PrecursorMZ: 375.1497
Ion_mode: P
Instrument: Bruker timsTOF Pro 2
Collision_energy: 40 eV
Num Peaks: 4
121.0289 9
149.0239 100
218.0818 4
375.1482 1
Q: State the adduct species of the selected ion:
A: [M+H]+
Q: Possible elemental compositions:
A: C12H21F3N4O6 (+3.0 ppm), C18H22N4O3S (+3.1 ppm), C13H23ClN8OS (+5.4 ppm), C22H24ClFO2 (-6.6 ppm); 103 CHNOPSFCl formulas within 10 ppm
Q: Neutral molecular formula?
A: C18H22N4O3S
Q: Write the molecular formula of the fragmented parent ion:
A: C18H23N4O3S+
Q: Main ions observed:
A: 218.0818 C12H12NO3+; 149.0239 C8H5O3+; 121.0289 C7H5O2+
Q: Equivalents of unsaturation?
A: 10
Q: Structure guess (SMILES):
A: C1CN(c2nc(CC(C)C)ns2)CCN1C(=O)c1ccc2c(c1)OCO2
